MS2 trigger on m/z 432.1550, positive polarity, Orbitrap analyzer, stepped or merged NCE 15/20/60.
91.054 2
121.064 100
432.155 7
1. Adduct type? [M+H]+
2. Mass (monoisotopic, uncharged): 431.1481
3. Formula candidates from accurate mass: C15H31FN3O4PS2 (-0.1 ppm), C24H21N3O5 (-0.9 ppm), C15H23F2N9S2 (-2.0 ppm); 92 CHNOPSFCl formulas within 5 ppm
4. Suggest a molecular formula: C24H21N3O5
5. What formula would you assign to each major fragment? 121.064 C8H9O+
6. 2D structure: COC(=O)c1ccc(Cn2c(=O)n(Cc3ccc(OC)cc3)c(=O)c3ncccc32)cc1
